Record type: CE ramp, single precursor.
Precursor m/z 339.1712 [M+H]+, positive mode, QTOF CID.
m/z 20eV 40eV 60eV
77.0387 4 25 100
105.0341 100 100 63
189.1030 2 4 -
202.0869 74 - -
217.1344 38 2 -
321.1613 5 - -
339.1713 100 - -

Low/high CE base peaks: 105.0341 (C7H5O+) / 77.0387 (C6H5+).
FRAGMENTS	217.1344 C13H17N2O+; 202.0869 C12H12NO2+; 105.0341 C7H5O+; 77.0387 C6H5+
FORMULA	C20H22N2O3
SMILES	O=C(Nc1cccc(OCC)c1)C1CCN(C(=O)c2ccccc2)C1
